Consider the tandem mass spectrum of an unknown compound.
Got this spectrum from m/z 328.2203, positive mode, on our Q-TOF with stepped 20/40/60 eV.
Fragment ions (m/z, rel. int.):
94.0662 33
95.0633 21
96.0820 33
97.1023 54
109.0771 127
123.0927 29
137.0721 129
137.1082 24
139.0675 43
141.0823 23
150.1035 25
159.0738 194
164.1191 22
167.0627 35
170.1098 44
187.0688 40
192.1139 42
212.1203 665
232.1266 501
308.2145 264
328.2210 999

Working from [M+H]+: M = 328.2203 - 1.0073 = 327.2130 Da.
Got 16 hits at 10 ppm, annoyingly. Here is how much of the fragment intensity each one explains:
C17H27F2N3O +2.5 ppm, 81%
C10H30N7O3P -5.4 ppm, 14%
C20H26FN3 +6.0 ppm, 7%
The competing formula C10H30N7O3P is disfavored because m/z 308.2145, explained by C17H27F2N3O as C17H27FN3O+, is not a subformula ion of it.
With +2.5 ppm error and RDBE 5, C17H27F2N3O fits the fragments better than the alternatives.
Product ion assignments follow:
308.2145 C17H27FN3O+, loss of hydrogen fluoride (FH)
232.1266 C10H16F2N3O+, loss of C7H12
212.1203 C10H15FN3O+, loss of C7H13F
159.0738 C7H9F2N2+, loss of C10H19NO
137.0721 C7H9N2O+, loss of C10H19F2N
Structure: C(=O)(Cc1c(C)nn(C(F)F)c1C)N(CC)C1CCCCC1C (C17H27F2N3O).
